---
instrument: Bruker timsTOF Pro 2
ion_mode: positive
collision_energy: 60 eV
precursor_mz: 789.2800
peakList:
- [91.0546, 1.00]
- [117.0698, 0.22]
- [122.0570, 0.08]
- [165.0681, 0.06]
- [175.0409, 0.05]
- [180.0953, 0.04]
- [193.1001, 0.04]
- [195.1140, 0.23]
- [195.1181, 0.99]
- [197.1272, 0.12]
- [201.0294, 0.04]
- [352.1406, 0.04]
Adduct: [2M+H]+
Formula: C22H22N2O3S
Precursor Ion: C44H45N4O6S2+
Fragments: 195.1181 C15H15+, 117.0698 C9H9+
Smiles: CC(CNS(=O)(=O)c1ccc(C(N)=O)cc1)(c1ccccc1)c1ccccc1
